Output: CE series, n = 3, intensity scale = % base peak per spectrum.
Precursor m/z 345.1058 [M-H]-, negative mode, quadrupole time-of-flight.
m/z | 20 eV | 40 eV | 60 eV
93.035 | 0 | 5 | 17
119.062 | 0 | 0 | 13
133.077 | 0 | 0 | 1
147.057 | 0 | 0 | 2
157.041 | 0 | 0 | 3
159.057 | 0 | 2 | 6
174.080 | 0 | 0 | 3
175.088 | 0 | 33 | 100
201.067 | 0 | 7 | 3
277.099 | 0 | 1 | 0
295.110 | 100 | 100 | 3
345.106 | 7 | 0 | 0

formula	C18H16F2N2O3
smiles	O=C1CCCc2cc(NC(=O)c3ccccc3OC(F)F)ccc2N1
